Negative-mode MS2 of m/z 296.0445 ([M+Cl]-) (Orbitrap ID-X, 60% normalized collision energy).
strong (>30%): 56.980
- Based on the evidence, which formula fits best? C10H13F2N3OS
- Substructures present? amide
- 2D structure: O=C(NCC1CCCC(F)(F)C1)c1cnns1
